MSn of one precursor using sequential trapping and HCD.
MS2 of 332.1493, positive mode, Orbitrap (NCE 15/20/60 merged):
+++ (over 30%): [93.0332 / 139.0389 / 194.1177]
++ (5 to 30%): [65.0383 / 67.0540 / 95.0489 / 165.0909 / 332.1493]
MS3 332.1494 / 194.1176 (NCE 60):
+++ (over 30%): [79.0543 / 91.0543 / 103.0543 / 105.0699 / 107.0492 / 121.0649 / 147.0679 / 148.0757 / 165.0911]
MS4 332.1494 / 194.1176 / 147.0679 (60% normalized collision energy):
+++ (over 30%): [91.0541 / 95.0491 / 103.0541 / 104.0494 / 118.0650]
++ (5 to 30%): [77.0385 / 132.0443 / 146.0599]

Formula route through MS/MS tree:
C18H22NO5+, minus C7H6O3 gives C11H16NO2+, minus C2H7O gives C9H9NO+
1. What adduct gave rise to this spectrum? [M+H]+
2. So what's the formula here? C18H21NO5
3. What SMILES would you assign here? COc1cc2c(cc1OC)CN(C(C)c1ccc(C(=O)O)o1)CC2
